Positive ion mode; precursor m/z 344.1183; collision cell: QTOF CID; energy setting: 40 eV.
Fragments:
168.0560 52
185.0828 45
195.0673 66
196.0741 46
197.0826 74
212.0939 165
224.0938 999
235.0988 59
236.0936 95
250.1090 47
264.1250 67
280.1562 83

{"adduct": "[M+H]+", "formula": "C16H17N5O2S", "smiles": "O=S1(=O)CC(CCNc2ncnc3c2cnn3-c2ccccc2)C1"}
